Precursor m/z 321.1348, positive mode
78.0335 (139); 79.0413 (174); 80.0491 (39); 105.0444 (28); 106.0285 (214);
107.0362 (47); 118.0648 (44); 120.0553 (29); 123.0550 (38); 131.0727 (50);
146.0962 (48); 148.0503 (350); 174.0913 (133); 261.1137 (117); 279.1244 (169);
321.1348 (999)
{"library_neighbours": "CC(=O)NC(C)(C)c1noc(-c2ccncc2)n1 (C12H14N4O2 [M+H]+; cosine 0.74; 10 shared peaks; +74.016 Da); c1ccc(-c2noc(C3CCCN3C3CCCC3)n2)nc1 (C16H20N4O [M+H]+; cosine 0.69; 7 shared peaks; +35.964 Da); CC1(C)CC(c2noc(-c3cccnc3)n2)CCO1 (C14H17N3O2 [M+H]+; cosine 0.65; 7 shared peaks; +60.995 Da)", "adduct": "[M+H]+", "neutral_mass": "320.1273", "formula": "C18H16N4O2", "rdbe": "13", "smiles": "Cc1cccc(N2CC(c3noc(-c4ccncc4)n3)CC2=O)c1", "instrument": "Orbitrap ID-X", "collision_energy": "stepped or merged NCE 20/30/60"}
